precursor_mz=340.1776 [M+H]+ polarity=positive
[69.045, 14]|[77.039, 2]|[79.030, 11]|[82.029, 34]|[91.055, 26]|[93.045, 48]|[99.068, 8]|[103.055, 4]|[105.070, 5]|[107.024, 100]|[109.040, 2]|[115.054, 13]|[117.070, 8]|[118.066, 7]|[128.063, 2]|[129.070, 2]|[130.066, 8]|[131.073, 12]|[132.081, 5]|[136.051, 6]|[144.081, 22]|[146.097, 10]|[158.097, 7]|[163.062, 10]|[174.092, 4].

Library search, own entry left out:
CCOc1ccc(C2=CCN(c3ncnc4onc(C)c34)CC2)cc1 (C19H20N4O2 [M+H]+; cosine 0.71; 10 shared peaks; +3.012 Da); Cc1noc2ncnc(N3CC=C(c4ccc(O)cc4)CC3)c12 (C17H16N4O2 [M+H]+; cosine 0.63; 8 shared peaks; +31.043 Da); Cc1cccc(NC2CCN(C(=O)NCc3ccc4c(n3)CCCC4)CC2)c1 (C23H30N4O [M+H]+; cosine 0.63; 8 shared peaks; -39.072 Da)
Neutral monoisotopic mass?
339.1695
Which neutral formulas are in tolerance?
C18H21N5O2 (+2.4 ppm), C14H26FNO7 (+2.9 ppm), C10H25N7O4S (+4.3 ppm), C13H22ClN9 (+4.9 ppm), C12H26ClN5O4 (+8.8 ppm); 33 CHNOPSFCl formulas within 10 ppm
Anyone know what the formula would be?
C18H21N5O2
Signature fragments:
91.055 = benzyl/tropylium
Tentative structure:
Cc1noc2ncnc(NCC3OCCN(C)C3c3ccccc3)c12
Instrument:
Bruker timsTOF Pro 2
Collision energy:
60 eV
CCS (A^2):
180.0
